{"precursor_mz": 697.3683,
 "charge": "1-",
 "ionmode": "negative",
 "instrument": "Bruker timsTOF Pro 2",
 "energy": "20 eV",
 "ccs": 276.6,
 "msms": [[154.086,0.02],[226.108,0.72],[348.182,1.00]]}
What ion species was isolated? [2M-H]-. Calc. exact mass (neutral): 349.1889. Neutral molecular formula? C19H27NO5. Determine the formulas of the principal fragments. 348.182 C19H26NO5-, 226.108 C11H16NO4-. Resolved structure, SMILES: Cc1cccc(OCCC(=O)N(CCC(=O)O)C2CCOCC2)c1C.
